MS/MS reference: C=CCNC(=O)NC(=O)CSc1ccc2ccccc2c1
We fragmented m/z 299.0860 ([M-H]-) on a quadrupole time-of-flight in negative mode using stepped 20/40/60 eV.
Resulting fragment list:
Peak m/z	height	Annotation
216.049	1.00	C12H10NOS-
159.027	0.76	C10H7S-
142.066	0.19
173.043	0.13	C11H9S-
299.088	0.03	C16H15N2O2S-
